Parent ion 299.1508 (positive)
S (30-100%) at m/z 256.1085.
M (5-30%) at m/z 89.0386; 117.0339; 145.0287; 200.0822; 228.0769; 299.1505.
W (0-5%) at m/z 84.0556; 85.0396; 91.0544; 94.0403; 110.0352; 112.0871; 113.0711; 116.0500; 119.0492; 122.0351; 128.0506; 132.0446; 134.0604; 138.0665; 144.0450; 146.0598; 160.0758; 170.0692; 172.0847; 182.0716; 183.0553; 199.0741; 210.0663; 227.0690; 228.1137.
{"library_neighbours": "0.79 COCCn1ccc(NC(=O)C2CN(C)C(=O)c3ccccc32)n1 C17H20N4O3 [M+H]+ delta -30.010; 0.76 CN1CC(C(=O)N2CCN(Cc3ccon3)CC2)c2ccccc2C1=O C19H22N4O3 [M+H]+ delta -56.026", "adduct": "[M+H]+", "formula": "C16H18N4O2", "fragments": "256.1085 C14H14N3O2+, 200.0822 C11H10N3O+, 89.0386 C7H5+", "rdbe": "10", "smiles": "CCn1nccc1NC(=O)C1CN(C)C(=O)c2ccccc21", "instrument": "Bruker timsTOF Pro 2", "collision_energy": "stepped 20/40/60 eV", "ccs": "166.7"}
